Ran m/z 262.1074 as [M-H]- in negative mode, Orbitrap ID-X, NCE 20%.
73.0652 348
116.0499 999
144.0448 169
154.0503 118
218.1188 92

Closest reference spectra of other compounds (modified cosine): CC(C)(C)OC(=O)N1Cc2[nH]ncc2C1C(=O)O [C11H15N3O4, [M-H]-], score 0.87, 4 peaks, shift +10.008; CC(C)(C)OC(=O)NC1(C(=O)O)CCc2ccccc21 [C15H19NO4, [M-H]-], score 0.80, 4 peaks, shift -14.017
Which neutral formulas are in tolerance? C9H17F4NO3 (+0.8 ppm), C7H14FN7O3 (+1.8 ppm), C5H16F3N7S (+2.6 ppm), C12H19F2NOS (-3.3 ppm), C14H17NO4 (-4.1 ppm); 8 CHNOPSFCl formulas within 5 ppm
Molecular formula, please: C14H17NO4
Precursor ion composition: C14H16NO4-
Main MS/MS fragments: 154.0503 C7H8NO3-, 144.0448 C9H6NO-, 116.0499 C8H6N-, 73.0652 C4H9O-
What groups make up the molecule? carboxylic acid; carbamate; benzene ring
Resolved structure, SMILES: CC(C)(C)OC(=O)N1Cc2ccccc2C1C(=O)O
